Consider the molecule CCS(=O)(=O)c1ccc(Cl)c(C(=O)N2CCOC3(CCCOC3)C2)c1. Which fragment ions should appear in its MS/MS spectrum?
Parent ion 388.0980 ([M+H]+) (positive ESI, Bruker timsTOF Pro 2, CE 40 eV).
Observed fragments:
79.0550	5	C6H7+
97.0657	44	C6H9O+
137.9872	3
202.9566	14	C7H4ClO3S+
230.9886	100	C9H8ClO3S+
275.0134	12	C11H12ClO4S+
CCS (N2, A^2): 185.9
